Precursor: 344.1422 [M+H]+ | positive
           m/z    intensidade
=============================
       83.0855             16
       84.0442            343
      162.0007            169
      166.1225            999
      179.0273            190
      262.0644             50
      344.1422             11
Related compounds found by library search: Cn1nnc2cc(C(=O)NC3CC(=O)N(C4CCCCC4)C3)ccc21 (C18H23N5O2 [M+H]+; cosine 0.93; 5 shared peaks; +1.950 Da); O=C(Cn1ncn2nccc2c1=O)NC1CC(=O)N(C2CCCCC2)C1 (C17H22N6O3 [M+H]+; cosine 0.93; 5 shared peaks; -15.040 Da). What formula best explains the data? C18H21N3O2S. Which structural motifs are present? amide; lactam; pyridine; thiophene. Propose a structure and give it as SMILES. O=C(NC1CC(=O)N(C2CCCCC2)C1)c1cnc2ccsc2c1. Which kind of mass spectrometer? Orbitrap ID-X. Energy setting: NCE 30%.
